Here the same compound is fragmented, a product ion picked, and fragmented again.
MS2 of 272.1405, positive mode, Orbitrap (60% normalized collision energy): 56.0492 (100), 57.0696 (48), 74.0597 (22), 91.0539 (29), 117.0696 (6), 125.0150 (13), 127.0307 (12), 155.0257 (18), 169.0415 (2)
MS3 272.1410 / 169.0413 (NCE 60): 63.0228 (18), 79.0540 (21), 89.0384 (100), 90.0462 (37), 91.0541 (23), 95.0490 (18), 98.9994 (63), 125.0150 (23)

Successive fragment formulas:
C14H23ClNO2+, minus C5H13NO gives C9H10ClO+
{"adduct": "[M+H]+", "formula": "C14H22ClNO2", "class": "Benzenoids > Phenol ethers", "smiles": "c1(Cl)ccc(C)cc1OCC(O)CNC(C)(C)C", "name": "Bupranolol"}
